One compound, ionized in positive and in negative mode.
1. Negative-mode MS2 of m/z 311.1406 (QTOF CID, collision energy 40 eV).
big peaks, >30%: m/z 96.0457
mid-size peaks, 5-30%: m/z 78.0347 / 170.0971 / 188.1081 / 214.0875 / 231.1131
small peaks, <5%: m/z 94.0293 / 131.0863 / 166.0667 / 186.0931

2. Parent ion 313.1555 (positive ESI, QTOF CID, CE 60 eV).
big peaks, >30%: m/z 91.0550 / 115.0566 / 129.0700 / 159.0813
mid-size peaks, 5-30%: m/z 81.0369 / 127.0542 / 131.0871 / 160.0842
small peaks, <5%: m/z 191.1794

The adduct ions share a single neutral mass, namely 312.1479 from 311.1406 as [M-H]-, 312.1482 from 313.1555 as [M+H]+.
Formula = C18H20N2O3
Fragments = from the [M-H]- precursor, 231.1131 C13H15N2O2-, 214.0875 C13H12NO2-, 170.0971 C12H12N-, 96.0457 C5H6NO-, 78.0347 C5H4N-
Smiles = O=C(CNC(=O)c1ccc2c(c1)CCCC2)NCc1ccco1
Name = N-[(furan-2-yl)methyl]-2-[(5,6,7,8-tetrahydronaphthalen-2-yl)formamido]acetamide
